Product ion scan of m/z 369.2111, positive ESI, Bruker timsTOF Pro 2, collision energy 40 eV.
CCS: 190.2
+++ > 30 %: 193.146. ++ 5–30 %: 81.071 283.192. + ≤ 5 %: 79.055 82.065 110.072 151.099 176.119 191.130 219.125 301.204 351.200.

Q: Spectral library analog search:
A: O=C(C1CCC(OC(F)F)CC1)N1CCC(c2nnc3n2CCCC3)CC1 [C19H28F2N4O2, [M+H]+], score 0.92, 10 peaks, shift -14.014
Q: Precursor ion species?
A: [M+H]+
Q: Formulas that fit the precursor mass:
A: C18H26F2N4O2 (+3.9 ppm), C18H34F2OS2 (+5.2 ppm), C19H38Cl2S (-9.0 ppm); 46 CHNOPSFCl formulas within 10 ppm
Q: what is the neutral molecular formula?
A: C18H26F2N4O2
Q: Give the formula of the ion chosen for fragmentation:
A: C18H27F2N4O2+
Q: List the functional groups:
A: amide, piperidine
Q: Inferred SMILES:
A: C1CC(C(=O)N2CCC(c3nncn3C3CC3)CC2)CCC1OC(F)F
